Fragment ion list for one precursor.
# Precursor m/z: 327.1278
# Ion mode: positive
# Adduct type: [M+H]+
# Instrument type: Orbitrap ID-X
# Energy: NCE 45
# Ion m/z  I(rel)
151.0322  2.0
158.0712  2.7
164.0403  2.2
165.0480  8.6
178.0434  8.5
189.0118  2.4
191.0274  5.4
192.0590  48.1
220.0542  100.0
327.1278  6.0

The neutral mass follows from [M+H]+ as 327.1278 - 1.0073 = 326.1205 Da.
Mass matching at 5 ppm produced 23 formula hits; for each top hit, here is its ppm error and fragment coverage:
C12H21F2N2O4P -0.5 ppm, 92%
C13H21ClF2N2O3 -1.1 ppm, 97%
C17H18N4OS +1.2 ppm, 100%
C14H19FN4O2S -2.3 ppm, 100%
C8H18F4N4O5 -2.5 ppm, 92%
Rather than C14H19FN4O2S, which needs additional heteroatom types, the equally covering C17H18N4OS is selected (+1.2 ppm, RDBE 11).
How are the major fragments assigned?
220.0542 C10H10N3OS+, loss of C7H9N
192.0590 C9H10N3S+, loss of C8H9NO
191.0274 C9H7N2OS+, loss of C8H12N2
178.0434 C8H8N3S+, loss of C9H11NO
Substructures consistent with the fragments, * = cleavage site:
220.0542 *C(=O)c1sc2nccc(N(C)C)c2c1N
192.0590 *c1sc2nccc(N(C)C)c2c1N
Match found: C17H18N4OS / CN(C)c1ccnc2sc(C(=O)NCc3ccccc3)c(N)c12
